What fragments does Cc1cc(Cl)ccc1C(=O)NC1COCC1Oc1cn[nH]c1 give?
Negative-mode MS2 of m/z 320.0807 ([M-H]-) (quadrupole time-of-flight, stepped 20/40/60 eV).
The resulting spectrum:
s (over 30%): 320.0806 210.0326 168.0220. m (5 to 30%): 290.0688 169.0064 125.0167 121.0402 82.0163.
